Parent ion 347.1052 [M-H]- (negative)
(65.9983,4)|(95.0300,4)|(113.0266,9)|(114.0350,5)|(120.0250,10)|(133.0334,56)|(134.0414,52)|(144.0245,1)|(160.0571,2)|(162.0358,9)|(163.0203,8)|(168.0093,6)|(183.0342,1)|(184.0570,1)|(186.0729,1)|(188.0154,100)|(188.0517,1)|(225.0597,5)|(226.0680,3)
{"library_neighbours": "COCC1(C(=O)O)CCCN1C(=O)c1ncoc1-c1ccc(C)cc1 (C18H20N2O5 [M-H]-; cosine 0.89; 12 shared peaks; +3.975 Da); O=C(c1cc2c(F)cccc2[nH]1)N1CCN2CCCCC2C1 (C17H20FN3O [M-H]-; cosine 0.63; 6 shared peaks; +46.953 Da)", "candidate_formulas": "C17H17FN2O5 (+0.9 ppm), C11H26FN2O3PS2 (+5.2 ppm), C13H27F2O2PS2 (-9.6 ppm), C11H24O10S (+9.9 ppm); 99 CHNOPSFCl formulas within 10 ppm", "formula": "C17H17FN2O5", "fragments": "188.0154 C10H3FNO2-; 168.0093 C10H2NO2-; 162.0358 C9H5FNO-; 134.0414 C8H5FN-; 133.0334 C8H4FN-", "smiles": "COCC1(C(=O)O)CCCN1C(=O)c1ncoc1-c1ccc(F)cc1", "instrument": "Bruker timsTOF Pro 2", "collision_energy": "60 eV", "ccs": "177.3"}
